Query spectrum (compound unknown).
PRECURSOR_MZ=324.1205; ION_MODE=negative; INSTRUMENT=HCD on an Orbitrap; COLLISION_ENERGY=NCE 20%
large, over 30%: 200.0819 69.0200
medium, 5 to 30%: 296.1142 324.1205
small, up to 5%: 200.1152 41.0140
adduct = [M-H]-
formula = C15H15N7O2
smiles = Cn1ccnc1C(=O)c1ccc(NC(=O)CCn2cnnn2)cc1
